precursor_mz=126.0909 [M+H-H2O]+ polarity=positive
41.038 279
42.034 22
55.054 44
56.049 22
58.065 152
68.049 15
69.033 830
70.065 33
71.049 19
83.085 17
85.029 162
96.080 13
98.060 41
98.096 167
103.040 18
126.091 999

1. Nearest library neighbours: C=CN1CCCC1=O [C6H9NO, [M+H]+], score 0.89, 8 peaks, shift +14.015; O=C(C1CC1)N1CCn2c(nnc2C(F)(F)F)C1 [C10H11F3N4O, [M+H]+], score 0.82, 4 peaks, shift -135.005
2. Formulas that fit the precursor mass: C7H13NO2 (-3.1 ppm)
3. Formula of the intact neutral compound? C7H13NO2
4. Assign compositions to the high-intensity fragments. 98.096 C6H12N+, 69.033 C4H5O+, 58.065 C3H8N+, 55.054 C4H7+, 41.038 C3H5+
5. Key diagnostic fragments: 70.065 = pyrrolinium (proline/pyrrolidine immonium)
6. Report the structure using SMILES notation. CCC1NCCC1C(=O)O
7. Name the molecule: 2-ethylpyrrolidine-3-carboxylic acid
8. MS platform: Orbitrap ID-X
9. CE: stepped or merged NCE 20/30/60
